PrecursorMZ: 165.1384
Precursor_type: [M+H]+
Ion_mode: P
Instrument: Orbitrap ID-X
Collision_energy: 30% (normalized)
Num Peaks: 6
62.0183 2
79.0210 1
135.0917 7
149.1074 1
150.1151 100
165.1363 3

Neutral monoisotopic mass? 164.1313. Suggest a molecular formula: C10H16N2. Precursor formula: C10H17N2+. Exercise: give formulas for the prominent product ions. 150.1151 C9H14N2+, 135.0917 C8H11N2+. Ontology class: Organonitrogen compounds / Amines. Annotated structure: CN(C)c1ccc(N(C)C)cc1.
